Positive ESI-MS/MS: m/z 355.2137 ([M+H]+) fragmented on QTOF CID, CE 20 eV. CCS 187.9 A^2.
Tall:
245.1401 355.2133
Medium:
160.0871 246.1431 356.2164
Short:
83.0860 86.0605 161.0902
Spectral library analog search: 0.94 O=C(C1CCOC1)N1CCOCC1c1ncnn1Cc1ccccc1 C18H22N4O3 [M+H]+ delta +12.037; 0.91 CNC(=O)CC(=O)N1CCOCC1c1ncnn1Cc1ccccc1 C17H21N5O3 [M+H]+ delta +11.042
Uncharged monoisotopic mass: 354.2056
Candidate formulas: C20H26N4O2 (+2.4 ppm), C10H27FN10OS (-2.8 ppm), C25H26N2 (-9.0 ppm); 38 CHNOPSFCl formulas within 10 ppm
Give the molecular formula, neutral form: C20H26N4O2
MS2 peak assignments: 245.1401 C13H17N4O+, 160.0871 C9H10N3+, 86.0605 C4H8NO+
Library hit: 3-(1-benzyl-1H-1,2,4-triazol-5-yl)-4-(3,3-dimethylcyclobutanecarbonyl)morpholine
Suggested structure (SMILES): CC1(C)CC(C(=O)N2CCOCC2c2ncnn2Cc2ccccc2)C1
